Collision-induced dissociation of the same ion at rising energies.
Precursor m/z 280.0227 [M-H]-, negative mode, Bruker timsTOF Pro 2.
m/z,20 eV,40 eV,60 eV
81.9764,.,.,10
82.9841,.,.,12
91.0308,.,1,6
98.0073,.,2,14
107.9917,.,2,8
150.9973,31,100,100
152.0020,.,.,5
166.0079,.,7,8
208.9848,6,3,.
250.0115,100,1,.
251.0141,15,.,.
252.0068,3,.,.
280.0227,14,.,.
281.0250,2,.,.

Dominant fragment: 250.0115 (C10H8N3OS2-) at low energy, 150.9973 (C6H3N2OS-) at high energy.
Formula: C11H11N3O2S2
Smiles: Cc1ncc(C(=O)Nc2nc3c(s2)COCC3)s1
Name: 2-methyl-N-{4H,6H,7H-pyrano[4,3-d][1,3]thiazol-2-yl}-1,3-thiazole-5-carboxamide
